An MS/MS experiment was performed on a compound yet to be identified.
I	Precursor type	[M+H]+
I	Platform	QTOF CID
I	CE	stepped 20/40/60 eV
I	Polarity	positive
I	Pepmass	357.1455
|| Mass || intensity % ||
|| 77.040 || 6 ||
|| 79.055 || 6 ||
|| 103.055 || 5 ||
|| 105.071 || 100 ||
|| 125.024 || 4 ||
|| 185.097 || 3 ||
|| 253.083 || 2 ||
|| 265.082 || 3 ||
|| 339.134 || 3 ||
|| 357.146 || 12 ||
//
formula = C19H20N2O5
groups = carboxylic acid; amide; lactam; benzene ring; furan
smiles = Cc1ccc(CN2CC(C(=O)NCc3ccc(C(=O)O)o3)CC2=O)cc1
